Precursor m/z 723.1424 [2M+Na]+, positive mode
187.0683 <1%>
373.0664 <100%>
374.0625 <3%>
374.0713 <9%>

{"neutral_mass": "350.0759", "formula": "C16H18N2O3S2", "rdbe": "9", "instrument": "Bruker timsTOF Pro 2", "collision_energy": "60 eV", "ccs": "252.9"}
